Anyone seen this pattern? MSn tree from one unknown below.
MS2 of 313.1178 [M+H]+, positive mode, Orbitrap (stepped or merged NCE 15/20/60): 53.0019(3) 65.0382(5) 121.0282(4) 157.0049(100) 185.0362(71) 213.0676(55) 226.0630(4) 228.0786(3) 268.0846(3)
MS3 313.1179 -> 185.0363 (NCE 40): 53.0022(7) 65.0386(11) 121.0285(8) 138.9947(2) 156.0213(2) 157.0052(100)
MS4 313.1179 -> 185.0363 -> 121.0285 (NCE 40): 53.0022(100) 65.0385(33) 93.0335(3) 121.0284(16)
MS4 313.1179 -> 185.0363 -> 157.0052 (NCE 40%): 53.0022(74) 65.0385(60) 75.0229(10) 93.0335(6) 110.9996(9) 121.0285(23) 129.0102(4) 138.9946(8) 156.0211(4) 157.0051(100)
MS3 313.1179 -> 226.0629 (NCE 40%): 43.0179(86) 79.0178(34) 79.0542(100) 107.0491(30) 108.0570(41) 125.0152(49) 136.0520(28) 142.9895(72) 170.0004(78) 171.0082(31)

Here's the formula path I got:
C12H18ClN6O2+ -(C3H8N6)-> C9H10ClO2+ -(C2H4)-> C7H6ClO2+
C12H18ClN6O2+ -(CH5N5)-> C11H13ClNO2+
Question: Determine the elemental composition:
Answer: C12H17ClN6O2
Question: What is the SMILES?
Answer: CCOc1cc(CNn2nnnc2N)cc(Cl)c1OCC
